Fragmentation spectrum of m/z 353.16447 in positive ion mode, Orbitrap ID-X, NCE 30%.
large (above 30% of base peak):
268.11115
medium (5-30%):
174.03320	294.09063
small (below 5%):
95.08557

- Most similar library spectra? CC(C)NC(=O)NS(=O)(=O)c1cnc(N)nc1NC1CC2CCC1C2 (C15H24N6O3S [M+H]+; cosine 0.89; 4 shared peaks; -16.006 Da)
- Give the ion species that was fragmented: [M+H]+
- Best-fit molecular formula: C16H24N4O3S
- Note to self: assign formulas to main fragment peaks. 294.09063 C13H16N3O3S+; 268.11115 C12H18N3O2S+; 174.03320 C5H8N3O2S+
- Predicted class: Lipids and lipid-like molecules > Prenol lipids > Monoterpenoids
- Candidate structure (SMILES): CC(C)NC(=O)NS(=O)(=O)c1cnccc1NC1CC2CCC1C2
